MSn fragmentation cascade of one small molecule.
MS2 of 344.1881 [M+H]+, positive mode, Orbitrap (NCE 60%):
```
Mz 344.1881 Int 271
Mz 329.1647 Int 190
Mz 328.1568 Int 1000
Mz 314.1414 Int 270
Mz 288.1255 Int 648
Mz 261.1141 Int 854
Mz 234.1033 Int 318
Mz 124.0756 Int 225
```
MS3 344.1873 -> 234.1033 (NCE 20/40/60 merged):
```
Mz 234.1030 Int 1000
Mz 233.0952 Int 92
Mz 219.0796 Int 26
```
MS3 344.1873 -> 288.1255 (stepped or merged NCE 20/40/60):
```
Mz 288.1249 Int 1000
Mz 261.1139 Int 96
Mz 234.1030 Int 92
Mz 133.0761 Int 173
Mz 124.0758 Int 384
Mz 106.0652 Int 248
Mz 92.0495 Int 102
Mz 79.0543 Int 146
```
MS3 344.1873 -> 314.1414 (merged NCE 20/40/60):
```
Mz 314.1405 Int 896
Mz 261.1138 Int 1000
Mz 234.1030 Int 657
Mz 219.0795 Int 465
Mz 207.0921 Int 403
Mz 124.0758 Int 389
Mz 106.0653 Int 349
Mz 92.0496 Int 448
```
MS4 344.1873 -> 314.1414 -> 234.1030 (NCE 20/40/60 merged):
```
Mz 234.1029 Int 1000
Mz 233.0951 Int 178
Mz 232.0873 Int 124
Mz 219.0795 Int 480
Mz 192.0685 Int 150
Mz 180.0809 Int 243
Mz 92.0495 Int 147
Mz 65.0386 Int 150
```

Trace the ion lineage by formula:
C21H22N5+ -(C6H10N2)-> C15H12N3+
C21H22N5+ -(C4H8)-> C17H14N5+
C21H22N5+ -(C2H6)-> C19H16N5+ -(C4H4N2)-> C15H12N3+
{"formula": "C21H21N5", "class": "Organoheterocyclic compounds > Diazanaphthalenes > Benzodiazines", "smiles": "Cc1cccc(-c2[nH]c(C(C)(C)C)nc2-c2ccc3nccnc3c2)n1"}
